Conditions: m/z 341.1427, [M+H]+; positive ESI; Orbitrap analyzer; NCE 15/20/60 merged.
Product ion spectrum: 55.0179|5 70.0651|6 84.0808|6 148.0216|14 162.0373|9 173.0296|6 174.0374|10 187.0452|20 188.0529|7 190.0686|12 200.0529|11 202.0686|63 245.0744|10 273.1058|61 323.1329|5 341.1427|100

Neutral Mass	340.1358
Formula	C18H20N4OS
Fragments	273.1058 C15H17N2OS+, 202.0686 C12H12NS+, 190.0686 C11H12NS+, 187.0452 C11H9NS+, 148.0216 C8H6NS+
Smiles	O=C(CCn1ccnc1)N1CCCC(c2nc3ccccc3s2)C1
